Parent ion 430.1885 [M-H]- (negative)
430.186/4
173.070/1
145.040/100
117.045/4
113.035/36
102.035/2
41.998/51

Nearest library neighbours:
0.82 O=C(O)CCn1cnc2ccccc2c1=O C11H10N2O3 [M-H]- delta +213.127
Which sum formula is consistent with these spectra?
C24H25N5O3
For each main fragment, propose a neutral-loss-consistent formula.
117.045 C7H5N2-, 113.035 C4H5N2O2-, 41.998 CNO-
Can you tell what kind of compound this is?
Organic acids and derivatives > Carboxylic acids and derivatives
Resolved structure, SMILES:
CC(NC(=O)C(C)n1cnc2ccccc2c1=O)C(=O)NCCc1c[nH]c2ccccc12
MS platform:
Orbitrap ID-X, MSn scans merged into one pseudo-MS2
Energy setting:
merged NCE 20/30/40/60
